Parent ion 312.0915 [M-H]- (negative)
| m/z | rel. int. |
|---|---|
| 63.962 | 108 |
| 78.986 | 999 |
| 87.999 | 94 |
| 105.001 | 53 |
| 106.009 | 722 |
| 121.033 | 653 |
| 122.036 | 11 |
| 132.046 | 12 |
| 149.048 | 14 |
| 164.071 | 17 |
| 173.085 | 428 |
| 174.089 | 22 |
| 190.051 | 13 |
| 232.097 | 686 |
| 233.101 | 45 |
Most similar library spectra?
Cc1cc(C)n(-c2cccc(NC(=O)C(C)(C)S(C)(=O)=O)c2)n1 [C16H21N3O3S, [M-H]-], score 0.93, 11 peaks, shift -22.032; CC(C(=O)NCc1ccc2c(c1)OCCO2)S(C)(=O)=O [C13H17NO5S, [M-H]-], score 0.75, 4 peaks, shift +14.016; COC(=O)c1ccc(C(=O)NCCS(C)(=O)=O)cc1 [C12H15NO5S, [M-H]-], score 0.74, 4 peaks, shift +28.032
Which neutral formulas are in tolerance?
C14H19NO5S (+1.2 ppm), C7H17ClFN9S (-4.0 ppm), C10H18F2N3O4P (-4.9 ppm); 46 CHNOPSFCl formulas within 10 ppm
Formula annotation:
C14H19NO5S
SMILES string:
COC(=O)c1ccc(NC(=O)C(C)(C)S(C)(=O)=O)cc1C
Which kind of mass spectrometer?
Bruker timsTOF Pro 2
Which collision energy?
40 eV
Collision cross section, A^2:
177.1
